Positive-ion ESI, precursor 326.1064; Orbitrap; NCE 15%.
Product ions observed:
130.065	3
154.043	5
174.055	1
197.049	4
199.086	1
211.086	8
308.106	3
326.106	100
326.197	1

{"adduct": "[M+H]+", "precursor_ion": "C16H16N5OS+", "fragments": "211.086 C13H11N2O+, 197.049 C7H9N4OS+, 154.043 C6H8N3S+, 130.065 C9H8N+", "formula": "C16H15N5OS", "groups": "amide, benzene ring, pyridine", "name": "N-[1-(5-Methyl-1,3,4-thiadiazol-2-yl)azetidin-3-yl]quinoline-2-carboxamide", "smiles": "Cc1nnc(N2CC(NC(=O)c3ccc4ccccc4n3)C2)s1"}
